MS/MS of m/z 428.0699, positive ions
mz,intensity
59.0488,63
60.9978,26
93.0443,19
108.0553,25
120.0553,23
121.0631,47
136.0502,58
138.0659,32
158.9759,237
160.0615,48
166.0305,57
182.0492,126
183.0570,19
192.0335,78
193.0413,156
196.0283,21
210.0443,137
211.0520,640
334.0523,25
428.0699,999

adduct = [M+H]+
candidate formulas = C15H14F5N3O4S (+0.2 ppm), C17H19Cl2N5O2S (-2.4 ppm), C10H24Cl2N5O5PS (+3.1 ppm), C16H15F6N3S2 (+3.4 ppm), C14H12F2N7O5P (+4.8 ppm); 133 CHNOPSFCl formulas within 5 ppm
formula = C17H19Cl2N5O2S
smiles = COCCn1c(SCc2ccc(Cl)cc2Cl)nnc1-c1cn(C)nc1OC
instrument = Orbitrap ID-X
collision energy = stepped or merged NCE 20/45/60
